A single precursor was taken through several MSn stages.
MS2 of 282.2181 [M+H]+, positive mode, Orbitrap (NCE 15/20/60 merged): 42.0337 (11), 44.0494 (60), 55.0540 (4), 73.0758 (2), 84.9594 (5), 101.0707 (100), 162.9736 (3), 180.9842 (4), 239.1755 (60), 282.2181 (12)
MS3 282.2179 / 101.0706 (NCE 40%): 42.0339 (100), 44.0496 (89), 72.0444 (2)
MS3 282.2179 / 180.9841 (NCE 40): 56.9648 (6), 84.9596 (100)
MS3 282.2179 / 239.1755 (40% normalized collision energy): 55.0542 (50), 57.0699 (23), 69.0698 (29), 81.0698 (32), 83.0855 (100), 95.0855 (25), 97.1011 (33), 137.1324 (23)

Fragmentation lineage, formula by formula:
C15H28N3O2+, minus C11H19NO gives C4H9N2O+
C15H28N3O2+, minus C2H5N gives C13H23N2O2+
Which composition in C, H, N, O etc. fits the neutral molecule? C15H27N3O2
Tentative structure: CCCC1CCCCC1CNC(=O)N1CC(=O)N(C)C1
